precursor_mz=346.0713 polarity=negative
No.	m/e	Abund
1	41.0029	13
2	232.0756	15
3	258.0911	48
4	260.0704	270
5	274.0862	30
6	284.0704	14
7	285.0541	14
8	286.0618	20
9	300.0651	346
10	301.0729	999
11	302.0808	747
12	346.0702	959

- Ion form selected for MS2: [M-H]-
- How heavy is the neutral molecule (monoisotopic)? 347.0794
- Which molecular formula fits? C20H13NO5
- Fragmentation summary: 302.0808 C19H12NO3-, 301.0729 C19H11NO3-, 300.0651 C19H10NO3-
- Neutral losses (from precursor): CO2 (carbon dioxide) to 302.0808, CH2O2 (formic acid (or H2O + CO)) to 300.0651
- Annotated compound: 5-Aminofluorescein
- Structure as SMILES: Nc1ccc2c(c1)C(=O)OC21c2ccc(O)cc2Oc2cc(O)ccc21
- Instrument: Orbitrap ID-X
- Energy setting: NCE 20/30/60 merged
